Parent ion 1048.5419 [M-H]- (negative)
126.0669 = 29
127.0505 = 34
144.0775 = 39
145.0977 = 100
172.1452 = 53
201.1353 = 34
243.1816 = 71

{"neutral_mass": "1049.5506", "formula": "C46H75N13O15", "smiles": "O=C(NC(Cc1ccccc1)C(=O)NC(CO)C(=O)NC(CCCCN)C(=O)NC(C(=O)NC(C)C(=O)NC(C)C(=O)NC(CCCCN)C(=O)O)C(C)O)C(CCC(N)=O)NC(=O)C(C)NC(=O)CNC(C)=O", "instrument": "Orbitrap ID-X", "collision_energy": "NCE 60%"}
